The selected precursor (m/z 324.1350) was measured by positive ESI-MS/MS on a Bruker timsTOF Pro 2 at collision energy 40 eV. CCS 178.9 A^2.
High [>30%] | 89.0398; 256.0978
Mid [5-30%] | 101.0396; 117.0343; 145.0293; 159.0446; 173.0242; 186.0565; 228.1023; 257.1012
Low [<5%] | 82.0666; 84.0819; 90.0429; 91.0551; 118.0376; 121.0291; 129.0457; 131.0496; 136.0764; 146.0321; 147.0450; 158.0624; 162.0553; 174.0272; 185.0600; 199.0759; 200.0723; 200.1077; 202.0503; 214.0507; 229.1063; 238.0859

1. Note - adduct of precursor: [M+H]+
2. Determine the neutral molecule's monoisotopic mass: 323.1270
3. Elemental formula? C18H17N3O3
4. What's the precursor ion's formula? C18H18N3O3+
5. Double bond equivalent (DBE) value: 12
6. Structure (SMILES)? O=C(c1cc(=O)c2ccccc2o1)N1CCCC1Cn1cccn1
